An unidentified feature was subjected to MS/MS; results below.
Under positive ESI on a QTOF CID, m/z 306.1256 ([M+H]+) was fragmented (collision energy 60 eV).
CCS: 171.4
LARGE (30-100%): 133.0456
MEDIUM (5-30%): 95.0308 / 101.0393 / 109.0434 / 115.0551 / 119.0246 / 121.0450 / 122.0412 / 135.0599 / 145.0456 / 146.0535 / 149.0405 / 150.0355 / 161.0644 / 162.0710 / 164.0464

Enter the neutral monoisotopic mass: 305.1176. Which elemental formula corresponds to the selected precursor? C15H17FN3O3+. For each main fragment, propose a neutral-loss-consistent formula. 162.0710 C10H9FN+; 161.0644 C10H8FN+; 150.0355 C8H5FNO+; 145.0456 C10H6F+; 135.0599 C9H8F+; 133.0456 C9H6F+; 122.0412 C7H5FN+; 95.0308 C6H4F+. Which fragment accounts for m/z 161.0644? C10H8FN+. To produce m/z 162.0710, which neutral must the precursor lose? C5H8N2O3. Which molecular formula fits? C15H16FN3O3. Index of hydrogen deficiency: 9. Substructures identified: lactam; alcohol; urea; benzene ring; aryl fluoride. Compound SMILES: C(CCO)N1CC2=C(C1=O)C(c1ccc(F)cc1)NC(=O)N2.
